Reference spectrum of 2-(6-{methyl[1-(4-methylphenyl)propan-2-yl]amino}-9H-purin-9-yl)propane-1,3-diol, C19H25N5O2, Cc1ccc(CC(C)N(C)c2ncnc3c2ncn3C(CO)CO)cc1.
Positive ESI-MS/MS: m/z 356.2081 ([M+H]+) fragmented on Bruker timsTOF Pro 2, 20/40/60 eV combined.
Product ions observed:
{"ions": [[94.0404, 2], [105.0702, 45], [123.0670, 2], [133.1017, 8], [150.0777, 43], [224.1150, 24], [356.2089, 100]]}
